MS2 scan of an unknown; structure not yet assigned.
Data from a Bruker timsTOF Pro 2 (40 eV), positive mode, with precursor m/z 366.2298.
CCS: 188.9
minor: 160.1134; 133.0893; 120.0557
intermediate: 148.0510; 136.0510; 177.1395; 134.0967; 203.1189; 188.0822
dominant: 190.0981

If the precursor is [M+H]+, then M = 366.2298 - 1.0073 = 365.2225 Da.
Candidate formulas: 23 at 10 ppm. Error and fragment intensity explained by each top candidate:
C18H28FN5O2 -0.5 ppm, 100%
C19H32N3O2P -1.9 ppm, 100%
C20H32ClN3O -2.4 ppm, 97%
C21H27N5O +2.6 ppm, 100%
C18H31N5OS -6.6 ppm, 100%
Equal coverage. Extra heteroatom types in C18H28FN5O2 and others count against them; C21H27N5O stands (+2.6 ppm, RDBE 11).
Fragment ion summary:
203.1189 C12H15N2O+, loss of C9H13N3
190.0981 C10H12N3O+, loss of C11H16N2
188.0822 C10H10N3O+, loss of C11H18N2
177.1395 C11H17N2+, loss of C10H11N3O
148.0510 C7H6N3O+, loss of C14H22N2
136.0510 C6H6N3O+, loss of C15H22N2
134.0967 C9H12N+, loss of C12H16N4O
Matched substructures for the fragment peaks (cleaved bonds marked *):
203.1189 *C(=O)N1CCN(C)CC1c1ccccc1
190.0981 *C(=O)Nc1cccnc1N1CCCC1
188.0822 *C(=O)Nc1cccnc1N1CCCC1
177.1395 *N1CCN(C)CC1c1ccccc1
Structure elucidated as CN1CCN(C(=O)Nc2cccnc2N2CCCC2)C(c2ccccc2)C1; its formula is C21H27N5O.
